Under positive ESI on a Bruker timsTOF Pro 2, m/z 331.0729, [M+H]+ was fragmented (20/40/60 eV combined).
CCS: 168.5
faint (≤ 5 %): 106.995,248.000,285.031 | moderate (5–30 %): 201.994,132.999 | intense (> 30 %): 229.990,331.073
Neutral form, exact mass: 330.0650
Write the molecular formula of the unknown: C14H13F3N2O2S
Output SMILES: CCOC1CN(C(=O)c2cccc3sc(C(F)(F)F)nc23)C1
